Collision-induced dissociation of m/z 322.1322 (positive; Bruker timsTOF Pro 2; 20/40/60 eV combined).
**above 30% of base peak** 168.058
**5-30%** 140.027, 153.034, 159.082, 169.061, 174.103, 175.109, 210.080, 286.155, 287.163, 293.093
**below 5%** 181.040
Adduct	[M+H]+
Formula	C16H20ClN3O2
Groups	aniline nitrogen; benzene ring; aryl chloride
Smiles	CCc1ccc(NCc2noc(C3CCOCC3)n2)cc1Cl
Name	3-chloro-4-ethyl-N-{[5-(oxan-4-yl)-1,2,4-oxadiazol-3-yl]methyl}aniline
